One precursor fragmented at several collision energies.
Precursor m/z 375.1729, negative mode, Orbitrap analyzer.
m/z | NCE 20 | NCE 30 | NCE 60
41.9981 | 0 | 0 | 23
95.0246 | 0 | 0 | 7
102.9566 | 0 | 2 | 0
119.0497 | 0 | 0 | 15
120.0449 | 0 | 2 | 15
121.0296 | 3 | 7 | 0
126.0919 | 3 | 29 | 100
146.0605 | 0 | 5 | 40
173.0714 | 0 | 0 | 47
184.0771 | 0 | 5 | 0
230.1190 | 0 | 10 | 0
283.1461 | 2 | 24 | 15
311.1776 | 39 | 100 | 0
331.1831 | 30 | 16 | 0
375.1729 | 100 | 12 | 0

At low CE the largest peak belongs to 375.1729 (C20H24FN2O4-); by high CE, 126.0919 (C7H12NO-) is largest.
Q: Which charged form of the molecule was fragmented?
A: [M-H]-
Q: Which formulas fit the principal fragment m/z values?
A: 331.1831 C19H24FN2O2-, 146.0605 C9H8NO-, 126.0919 C7H12NO-, 120.0449 C7H6NO-, 119.0497 C8H7O-, 41.9981 CNO-
Q: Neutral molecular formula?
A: C20H25FN2O4
Q: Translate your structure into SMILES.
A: O=C(O)c1ccc(C(=O)N2CCC(NC(=O)C3CCCCC3)CC2)c(F)c1
